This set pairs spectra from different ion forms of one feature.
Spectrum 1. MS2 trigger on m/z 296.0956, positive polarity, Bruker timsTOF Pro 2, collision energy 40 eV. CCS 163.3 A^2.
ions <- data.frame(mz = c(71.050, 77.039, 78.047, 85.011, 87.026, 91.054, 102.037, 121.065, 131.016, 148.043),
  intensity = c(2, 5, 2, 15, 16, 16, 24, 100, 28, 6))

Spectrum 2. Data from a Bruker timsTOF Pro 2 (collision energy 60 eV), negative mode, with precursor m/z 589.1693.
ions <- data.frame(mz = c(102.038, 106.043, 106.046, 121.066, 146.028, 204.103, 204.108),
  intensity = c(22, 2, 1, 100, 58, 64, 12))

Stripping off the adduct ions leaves 295.0883 from 296.0956 as [M+H]+; 295.0883 from 589.1693 as [2M-H]-.
Suggest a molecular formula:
C14H17NO4S
List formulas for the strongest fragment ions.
from the [2M-H]- precursor, 204.103 C12H14NO2-, 146.028 C5H8NO2S-, 121.066 C8H9O-, 102.038 C4H8NS-
SMILES:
COc1cccc(CC(=O)NC2(C(=O)O)CCSC2)c1
